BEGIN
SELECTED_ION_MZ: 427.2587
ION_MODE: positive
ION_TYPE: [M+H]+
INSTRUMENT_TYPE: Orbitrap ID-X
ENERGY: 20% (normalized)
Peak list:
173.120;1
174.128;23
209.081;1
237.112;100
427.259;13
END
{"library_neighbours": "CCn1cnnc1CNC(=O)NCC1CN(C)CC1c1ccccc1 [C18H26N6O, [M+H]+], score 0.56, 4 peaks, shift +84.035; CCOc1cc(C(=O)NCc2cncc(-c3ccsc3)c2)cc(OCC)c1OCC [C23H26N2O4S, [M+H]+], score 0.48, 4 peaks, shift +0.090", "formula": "C25H34N2O4", "precursor_ion": "C25H35N2O4+", "rdbe": "10", "groups": "amide; aniline nitrogen; benzene ring", "smiles": "N1(C)CCCc2cc(CCNC(=O)c3cc(OCC)c(OCC)c(OCC)c3)ccc21"}
